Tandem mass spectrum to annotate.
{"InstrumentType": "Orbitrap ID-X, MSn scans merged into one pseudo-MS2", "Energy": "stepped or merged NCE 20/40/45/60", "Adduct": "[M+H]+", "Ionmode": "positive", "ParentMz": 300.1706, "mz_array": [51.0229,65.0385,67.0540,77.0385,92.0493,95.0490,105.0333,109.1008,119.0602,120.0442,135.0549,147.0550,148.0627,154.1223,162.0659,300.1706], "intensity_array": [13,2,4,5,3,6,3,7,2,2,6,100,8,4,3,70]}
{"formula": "C17H21N3O2", "smiles": "CC1(C(=O)NCc2ccc3oc(N)nc3c2)CC2CCC1C2"}
